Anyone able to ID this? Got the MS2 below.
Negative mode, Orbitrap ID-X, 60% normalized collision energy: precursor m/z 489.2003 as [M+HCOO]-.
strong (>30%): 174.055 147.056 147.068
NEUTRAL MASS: 444.2022
PRECURSOR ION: C24H25N8O4-
FRAGMENTS: 147.056 C8H7N2O-
FORMULA: C23H24N8O2
RDBE: 16
GROUPS: amide, benzene ring, imidazole, pyrazole
SMILES: O=C(Nc1ccc2[nH]nc(NC(=O)C3CCn4ccnc4C3)c2c1)C1CCn2ccnc2C1
